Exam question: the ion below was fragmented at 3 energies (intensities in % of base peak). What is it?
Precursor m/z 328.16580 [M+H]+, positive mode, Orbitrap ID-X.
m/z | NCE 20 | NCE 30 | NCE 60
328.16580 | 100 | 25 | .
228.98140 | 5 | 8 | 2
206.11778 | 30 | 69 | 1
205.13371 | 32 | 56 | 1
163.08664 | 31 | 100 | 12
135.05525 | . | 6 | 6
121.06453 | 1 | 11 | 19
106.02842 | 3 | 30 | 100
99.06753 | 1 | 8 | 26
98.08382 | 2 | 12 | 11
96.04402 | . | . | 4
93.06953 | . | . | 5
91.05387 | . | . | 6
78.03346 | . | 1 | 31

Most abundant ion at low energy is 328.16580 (C18H22N3O3+); at high energy it is 106.02842 (C6H4NO+).
FRAGMENTS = 206.11778 C12H16NO2+, 205.13371 C12H17N2O+, 163.08664 C9H11N2O+, 121.06453 C8H9O+, 106.02842 C6H4NO+, 99.06753 C5H9NO+, 98.08382 C5H10N2+, 78.03346 C5H4N+
FORMULA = C18H21N3O3
SMILES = Cc1ccc(OCC(=O)NCCCNC(=O)c2cccnc2)cc1
